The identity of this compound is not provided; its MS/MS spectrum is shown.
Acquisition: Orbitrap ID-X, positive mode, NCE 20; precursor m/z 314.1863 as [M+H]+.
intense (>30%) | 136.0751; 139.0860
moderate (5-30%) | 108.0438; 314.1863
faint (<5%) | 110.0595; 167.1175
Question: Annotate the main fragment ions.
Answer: 139.0860 C7H11N2O+; 136.0751 C8H10NO+; 108.0438 C6H6NO+
Question: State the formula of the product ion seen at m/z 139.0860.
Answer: C7H11N2O+
Question: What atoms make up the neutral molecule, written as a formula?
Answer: C18H23N3O2
Question: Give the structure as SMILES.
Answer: CCOc1ncccc1CN(C)C(=O)NCCc1ccccc1
Question: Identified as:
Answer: 3-[(2-ETHOXYPYRIDIN-3-YL)METHYL]-3-METHYL-1-(2-PHENYLETHYL)UREA
